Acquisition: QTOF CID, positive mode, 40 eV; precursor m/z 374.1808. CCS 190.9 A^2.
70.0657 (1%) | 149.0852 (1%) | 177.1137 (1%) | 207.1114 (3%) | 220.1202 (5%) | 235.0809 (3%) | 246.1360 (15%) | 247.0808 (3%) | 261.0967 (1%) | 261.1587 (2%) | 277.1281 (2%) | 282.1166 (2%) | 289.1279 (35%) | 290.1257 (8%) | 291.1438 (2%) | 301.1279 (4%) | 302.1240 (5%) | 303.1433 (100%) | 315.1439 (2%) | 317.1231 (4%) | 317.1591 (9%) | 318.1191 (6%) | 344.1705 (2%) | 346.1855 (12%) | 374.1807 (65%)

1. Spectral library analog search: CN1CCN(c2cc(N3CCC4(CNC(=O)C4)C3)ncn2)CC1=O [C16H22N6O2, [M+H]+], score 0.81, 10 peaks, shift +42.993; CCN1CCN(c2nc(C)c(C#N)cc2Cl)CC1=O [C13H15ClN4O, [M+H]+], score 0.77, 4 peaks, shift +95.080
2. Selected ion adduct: [M+H]+
3. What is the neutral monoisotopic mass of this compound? 373.1726
4. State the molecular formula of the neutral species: C16H22F3N5O2
5. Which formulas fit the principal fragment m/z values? 346.1855 C15H23F3N5O+; 318.1191 C12H15F3N5O2+; 317.1591 C14H20F3N4O+; 303.1433 C13H18F3N4O+; 302.1240 C12H15F3N5O+; 301.1279 C13H16F3N4O+; 290.1257 C11H15F3N5O+; 289.1279 C12H16F3N4O+
6. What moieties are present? lactam, piperazine, morpholine, pyrimidine, trifluoromethyl
7. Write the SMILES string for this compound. CN1CCN(c2cc(N3CC(C(F)(F)F)OC(C)(C)C3)ncn2)CC1=O
